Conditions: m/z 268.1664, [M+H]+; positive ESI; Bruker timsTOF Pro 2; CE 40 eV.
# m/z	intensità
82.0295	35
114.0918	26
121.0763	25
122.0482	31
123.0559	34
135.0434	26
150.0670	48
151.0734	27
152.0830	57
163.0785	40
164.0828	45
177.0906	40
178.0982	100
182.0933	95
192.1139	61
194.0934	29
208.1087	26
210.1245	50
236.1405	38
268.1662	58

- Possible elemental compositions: C11H26NO4P (-3.1 ppm), C13H21N3O3 (+3.1 ppm), C11H18FN7 (-6.2 ppm), C13H21F4N (-7.1 ppm); 11 CHNOPSFCl formulas within 10 ppm
- Which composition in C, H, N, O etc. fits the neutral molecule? C13H21N3O3
- Annotated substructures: methoxy, pyrimidine
- Compound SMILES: COCc1nc(OC)cc(N2CCCOC(C)C2)n1
